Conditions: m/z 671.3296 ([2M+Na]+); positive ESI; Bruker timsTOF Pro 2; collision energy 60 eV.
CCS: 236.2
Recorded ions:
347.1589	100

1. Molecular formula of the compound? C17H20N6O
2. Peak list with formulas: 347.1589 C17H20N6NaO+
